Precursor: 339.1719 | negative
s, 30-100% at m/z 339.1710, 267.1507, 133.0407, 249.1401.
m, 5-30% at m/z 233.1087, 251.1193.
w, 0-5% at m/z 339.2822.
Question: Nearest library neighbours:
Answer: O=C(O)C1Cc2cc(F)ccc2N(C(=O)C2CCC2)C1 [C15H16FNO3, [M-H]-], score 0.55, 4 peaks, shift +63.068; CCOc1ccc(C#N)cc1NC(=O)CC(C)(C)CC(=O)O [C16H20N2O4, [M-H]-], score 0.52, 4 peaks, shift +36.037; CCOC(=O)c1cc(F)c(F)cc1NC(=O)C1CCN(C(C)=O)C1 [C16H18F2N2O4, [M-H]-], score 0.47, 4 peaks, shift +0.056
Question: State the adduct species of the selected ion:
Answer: [M-H]-
Question: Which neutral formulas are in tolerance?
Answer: C20H24N2O3 (+1.4 ppm), C17H25FN2O4 (-1.9 ppm), C18H21FN6 (-5.9 ppm), C18H23F3N2O (+8.6 ppm); 43 CHNOPSFCl formulas within 10 ppm
Question: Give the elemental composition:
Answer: C20H24N2O3
Question: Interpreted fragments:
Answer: 267.1507 C17H19N2O-, 251.1193 C16H15N2O-, 249.1401 C17H17N2-, 233.1087 C16H13N2-, 133.0407 C7H5N2O-
Question: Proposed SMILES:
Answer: COCC(=O)Nc1ccccc1NC(=O)c1ccc(C(C)(C)C)cc1
Question: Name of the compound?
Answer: 4-tert-butyl-N-[2-(2-methoxyacetamido)phenyl]benzamide
Question: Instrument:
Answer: Bruker timsTOF Pro 2
Question: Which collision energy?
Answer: 20/40/60 eV combined
Question: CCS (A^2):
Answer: 191.6
